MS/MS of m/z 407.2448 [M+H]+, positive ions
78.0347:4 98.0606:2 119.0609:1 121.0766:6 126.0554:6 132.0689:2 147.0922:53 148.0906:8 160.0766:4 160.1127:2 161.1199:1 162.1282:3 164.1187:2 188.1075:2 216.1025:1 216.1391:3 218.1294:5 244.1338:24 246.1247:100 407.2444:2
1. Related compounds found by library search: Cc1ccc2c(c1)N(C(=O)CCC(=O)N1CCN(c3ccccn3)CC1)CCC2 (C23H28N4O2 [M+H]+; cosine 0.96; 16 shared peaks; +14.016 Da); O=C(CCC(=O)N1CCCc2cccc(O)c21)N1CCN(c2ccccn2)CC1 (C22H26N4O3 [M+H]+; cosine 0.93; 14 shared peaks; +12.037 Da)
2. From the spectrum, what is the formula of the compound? C24H30N4O2
3. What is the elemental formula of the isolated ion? C24H31N4O2+
4. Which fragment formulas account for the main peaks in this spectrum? 246.1247 C13H16N3O2+, 244.1338 C15H18NO2+, 147.0922 C9H11N2+
5. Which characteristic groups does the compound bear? amide, benzene ring, pyridine, piperazine
6. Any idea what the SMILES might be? Cc1cc(C)c2c(c1)N(C(=O)CCC(=O)N1CCN(c3ccccn3)CC1)CCC2
7. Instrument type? Bruker timsTOF Pro 2
8. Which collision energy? 20/40/60 eV combined
9. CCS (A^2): 191.8
